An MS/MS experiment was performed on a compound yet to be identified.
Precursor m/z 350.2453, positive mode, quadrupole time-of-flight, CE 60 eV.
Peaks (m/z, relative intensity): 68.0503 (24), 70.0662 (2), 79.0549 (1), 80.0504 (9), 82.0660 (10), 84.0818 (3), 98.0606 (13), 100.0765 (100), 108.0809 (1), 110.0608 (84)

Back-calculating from [M+H]+, 350.2453 - 1.0073 yields a neutral mass of 349.2380 Da.
Mass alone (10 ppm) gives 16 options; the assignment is C19H31N3O3, error +4.2 ppm, RDBE 6.
Fragments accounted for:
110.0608 C6H8NO+, loss of C13H24N2O2
100.0765 C5H10NO+, loss of C14H22N2O2
98.0606 C5H8NO+, loss of C14H24N2O2
82.0660 C5H8N+, loss of C14H24N2O3
68.0503 C4H6N+, loss of C15H26N2O3
Putative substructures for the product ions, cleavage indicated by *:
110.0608 *Cc1c(C)noc1C
98.0606 *c1c(C)noc1C
82.0660 *CN1CCC(*)C1
Assigned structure Cc1noc(C)c1COC1CCN(CC(=O)N(CC(C)C)C2CC2)C1; molecular formula C19H31N3O3.
